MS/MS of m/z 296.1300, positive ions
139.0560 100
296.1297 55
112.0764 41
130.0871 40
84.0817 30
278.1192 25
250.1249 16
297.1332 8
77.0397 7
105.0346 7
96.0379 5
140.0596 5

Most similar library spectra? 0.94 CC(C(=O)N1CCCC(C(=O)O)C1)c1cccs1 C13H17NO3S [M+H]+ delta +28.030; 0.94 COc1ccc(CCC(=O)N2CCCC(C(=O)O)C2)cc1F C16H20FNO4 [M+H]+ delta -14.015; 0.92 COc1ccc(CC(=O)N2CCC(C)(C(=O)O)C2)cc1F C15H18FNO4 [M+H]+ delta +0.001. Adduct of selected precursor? [M+H]+. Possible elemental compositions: C15H18FNO4 (+2.5 ppm), C11H17N7OS (+4.0 ppm), C8H21N7OS2 (-7.4 ppm); 27 CHNOPSFCl formulas within 10 ppm. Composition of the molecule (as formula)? C15H18FNO4. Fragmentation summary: 278.1192 C15H17FNO3+, 139.0560 C8H8FO+, 130.0871 C6H12NO2+, 112.0764 C6H10NO+, 84.0817 C5H10N+. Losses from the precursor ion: H2O (water) to 278.1192. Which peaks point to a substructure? 84.0817 = tetrahydropyridinium (piperidine type). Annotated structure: C1CC(C(=O)O)CN(C(=O)Cc2ccc(OC)c(F)c2)C1. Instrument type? Bruker timsTOF Pro 2. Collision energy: 20/40/60 eV combined. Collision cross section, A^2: 166.0.
